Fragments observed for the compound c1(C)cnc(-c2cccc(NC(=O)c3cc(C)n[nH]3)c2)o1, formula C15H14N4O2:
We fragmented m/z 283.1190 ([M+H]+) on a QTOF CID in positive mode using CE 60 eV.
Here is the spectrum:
strong, 30-100%: 109.0400 [C5H5N2O+] | medium, 5-30%: 175.0874 [C10H11N2O+] 132.0684 [C8H8N2+] 120.0447 [C7H6NO+] 118.0293 [C7H4NO+] 92.0498 [C6H6N+] 90.0343 [C6H4N+] | weak, 0-5%: 146.0238 131.0600 [C8H7N2+] 103.0542 77.0385 [C6H5+]
